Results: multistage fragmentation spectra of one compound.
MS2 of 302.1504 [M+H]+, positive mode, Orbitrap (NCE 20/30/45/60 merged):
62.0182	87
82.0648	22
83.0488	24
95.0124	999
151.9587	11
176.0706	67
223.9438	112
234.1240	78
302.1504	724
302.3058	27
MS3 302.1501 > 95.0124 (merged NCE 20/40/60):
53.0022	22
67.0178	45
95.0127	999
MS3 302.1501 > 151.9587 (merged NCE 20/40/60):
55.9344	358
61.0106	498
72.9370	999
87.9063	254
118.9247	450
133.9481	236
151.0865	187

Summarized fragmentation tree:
C16H20N3O3+ -(C11H17N3O)-> C5H3O2+
formula: C16H19N3O3
smiles: O=C(c1ccco1)N1CCC(Cc2nc(C3CC3)no2)CC1
name: 4-[(3-cyclopropyl-1,2,4-oxadiazol-5-yl)methyl]-1-(furan-2-carbonyl)piperidine
